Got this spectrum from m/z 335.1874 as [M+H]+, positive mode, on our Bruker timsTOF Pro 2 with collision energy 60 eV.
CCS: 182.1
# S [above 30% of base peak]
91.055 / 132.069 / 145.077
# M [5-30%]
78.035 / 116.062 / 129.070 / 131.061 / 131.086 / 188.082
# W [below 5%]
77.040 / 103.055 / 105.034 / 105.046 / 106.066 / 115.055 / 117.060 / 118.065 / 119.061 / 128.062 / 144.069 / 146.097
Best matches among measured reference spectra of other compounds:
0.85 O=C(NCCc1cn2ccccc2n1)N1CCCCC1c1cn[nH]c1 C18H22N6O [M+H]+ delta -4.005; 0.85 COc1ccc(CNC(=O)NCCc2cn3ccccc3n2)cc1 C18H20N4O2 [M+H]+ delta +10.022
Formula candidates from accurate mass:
C20H22N4O (+2.3 ppm), C10H23FN10S (-3.2 ppm), C13H27N4O4P (+9.4 ppm); 31 CHNOPSFCl formulas within 10 ppm
Which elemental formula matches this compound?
C20H22N4O
Q: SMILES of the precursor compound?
O=C(NCCc1cn2ccccc2n1)N1CCCC1c1ccccc1
